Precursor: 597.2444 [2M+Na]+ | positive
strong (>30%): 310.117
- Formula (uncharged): C15H17N3O3
- Instrument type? Bruker timsTOF Pro 2
- Energy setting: 40 eV
- Collision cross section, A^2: 232.7
